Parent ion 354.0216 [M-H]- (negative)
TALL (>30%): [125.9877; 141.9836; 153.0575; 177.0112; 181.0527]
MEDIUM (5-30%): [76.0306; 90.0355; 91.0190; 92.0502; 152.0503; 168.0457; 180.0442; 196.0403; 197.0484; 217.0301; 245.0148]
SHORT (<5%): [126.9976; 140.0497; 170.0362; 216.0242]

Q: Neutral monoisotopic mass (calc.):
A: 355.0281
Q: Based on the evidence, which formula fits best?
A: C15H14ClNO5S
Q: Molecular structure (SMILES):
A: CCOc1cc(S(=O)(=O)Nc2ccc(C(=O)O)cc2)ccc1Cl
Q: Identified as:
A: 4-(4-chloro-3-ethoxybenzenesulfonamido)benzoic acid
Q: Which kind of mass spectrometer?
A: Bruker timsTOF Pro 2
Q: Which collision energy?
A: 60 eV
Q: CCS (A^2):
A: 180.9
